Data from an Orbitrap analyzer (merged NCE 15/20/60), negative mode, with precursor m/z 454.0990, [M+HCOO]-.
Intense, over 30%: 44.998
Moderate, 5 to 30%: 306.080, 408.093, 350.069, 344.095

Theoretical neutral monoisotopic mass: 409.1005. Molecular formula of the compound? C19H18ClF2N3O3. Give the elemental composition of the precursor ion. C20H19ClF2N3O5-. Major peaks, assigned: 408.093 C19H17ClF2N3O3-, 350.069 C19H13ClN3O2-, 44.998 CHO2-. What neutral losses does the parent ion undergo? CH2O2 (formic acid from the adduct) to 408.093. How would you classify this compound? Quinolines and derivatives / Quinoline carboxylic acids. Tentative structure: NC1CN(c2c(F)cc3c(=O)c(C(=O)O)cn(C4CC4F)c3c2Cl)CC12CC2. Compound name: Sitafloxacin.
